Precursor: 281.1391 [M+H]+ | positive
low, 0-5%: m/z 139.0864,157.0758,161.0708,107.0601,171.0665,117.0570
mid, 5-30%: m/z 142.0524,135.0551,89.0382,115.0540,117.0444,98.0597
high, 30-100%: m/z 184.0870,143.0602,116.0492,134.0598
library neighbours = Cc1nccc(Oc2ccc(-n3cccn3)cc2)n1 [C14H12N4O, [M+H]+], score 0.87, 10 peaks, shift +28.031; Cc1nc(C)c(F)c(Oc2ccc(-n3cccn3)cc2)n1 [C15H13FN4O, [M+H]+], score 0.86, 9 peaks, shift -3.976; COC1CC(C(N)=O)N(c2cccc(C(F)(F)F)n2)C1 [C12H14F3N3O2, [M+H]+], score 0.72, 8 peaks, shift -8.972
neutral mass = 280.1324
candidate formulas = C12H21FO6 (-1.4 ppm), C16H16N4O (-2.1 ppm), C8H18ClFN8 (-3.1 ppm), C13H25FOS2 (-4.5 ppm); 11 CHNOPSFCl formulas within 5 ppm
formula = C16H16N4O
precursor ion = C16H17N4O+
fragments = 143.0602 C9H7N2+, 142.0524 C9H6N2+, 135.0551 C7H7N2O+
groups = benzene ring; pyrazole; pyrimidine
smiles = CCc1cc(Oc2ccc(-n3cccn3)cc2)nc(C)n1
name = 4-ethyl-2-methyl-6-[4-(1H-pyrazol-1-yl)phenoxy]pyrimidine
instrument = Orbitrap ID-X
collision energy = NCE 60%
